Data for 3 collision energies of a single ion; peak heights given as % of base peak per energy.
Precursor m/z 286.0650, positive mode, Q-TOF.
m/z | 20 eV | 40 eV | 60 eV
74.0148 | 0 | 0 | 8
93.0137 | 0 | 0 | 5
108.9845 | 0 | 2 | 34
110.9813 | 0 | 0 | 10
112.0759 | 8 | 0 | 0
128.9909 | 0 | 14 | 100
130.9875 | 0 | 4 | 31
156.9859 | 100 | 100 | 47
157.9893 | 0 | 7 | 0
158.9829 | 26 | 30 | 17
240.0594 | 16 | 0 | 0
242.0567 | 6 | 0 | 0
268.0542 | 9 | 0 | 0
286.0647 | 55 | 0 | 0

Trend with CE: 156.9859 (C7H3ClFO+) dominant early, 128.9909 (C6H3ClF+) dominant late.
- Which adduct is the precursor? [M+H]+
- What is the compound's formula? C13H13ClFNO3
- Structural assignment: O=C(O)C1CCN(C(=O)c2ccc(Cl)cc2F)CC1
- Best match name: 1-(4-chloro-2-fluorobenzoyl)piperidine-4-carboxylic acid
